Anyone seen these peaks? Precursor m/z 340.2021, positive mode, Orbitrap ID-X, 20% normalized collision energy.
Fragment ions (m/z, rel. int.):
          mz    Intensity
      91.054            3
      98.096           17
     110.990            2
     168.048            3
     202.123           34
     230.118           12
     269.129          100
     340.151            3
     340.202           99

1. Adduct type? [M+H]+
2. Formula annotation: C20H25N3O2
3. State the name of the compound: N-(4-ETHYLPHENYL)-6-OXO-1-[2-(PYRROLIDIN-1-YL)ETHYL]-1,6-DIHYDROPYRIDINE-3-CARBOXAMIDE
4. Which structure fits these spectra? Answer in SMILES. c1cc(NC(=O)c2ccc(=O)n(CCN3CCCC3)c2)ccc1CC
